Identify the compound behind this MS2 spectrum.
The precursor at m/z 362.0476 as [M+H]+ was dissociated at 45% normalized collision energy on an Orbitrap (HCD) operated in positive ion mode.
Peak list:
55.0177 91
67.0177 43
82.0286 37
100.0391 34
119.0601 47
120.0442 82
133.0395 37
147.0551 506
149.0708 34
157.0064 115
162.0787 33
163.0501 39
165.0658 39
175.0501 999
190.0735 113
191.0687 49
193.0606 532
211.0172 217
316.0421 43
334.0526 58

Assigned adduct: [M+H]+. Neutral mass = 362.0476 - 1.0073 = 361.0403 Da.
Mass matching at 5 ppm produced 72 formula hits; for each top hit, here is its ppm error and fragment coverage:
C12H15N3O6S2 +0.3 ppm, 100%
C10H9F2N7O4S -0.4 ppm, 100%
C15H12ClN5O2S +0.8 ppm, 100%
C14H12N5O3PS +1.3 ppm, 100%
Rather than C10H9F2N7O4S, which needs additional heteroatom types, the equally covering C12H15N3O6S2 is selected (+0.3 ppm, RDBE 7).
Main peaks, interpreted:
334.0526 C11H16N3O5S2+, loss of carbon monoxide (CO)
316.0421 C11H14N3O4S2+, loss of CH2O2
211.0172 C8H7N2O3S+, loss of C4H9NO3S
175.0501 C9H7N2O2+, loss of C3H9NO4S2
157.0064 C5H5N2O2S+, loss of C7H11NO4S
147.0551 C8H7N2O+, loss of C4H9NO5S2
119.0601 C7H7N2+, loss of C5H9NO6S2
67.0177 C4H3O+, loss of C8H13N3O5S2
55.0177 C3H3O+, loss of C9H13N3O5S2
Candidate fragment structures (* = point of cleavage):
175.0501 *c1ccc(N2C(=O)CCC2=O)nc1
157.0064 *NS(=O)(=O)c1ccc(*)nc1
Verdict: CS(=O)(=O)CCNS(=O)(=O)c1ccc(N2C(=O)CCC2=O)nc1 (formula C12H15N3O6S2).
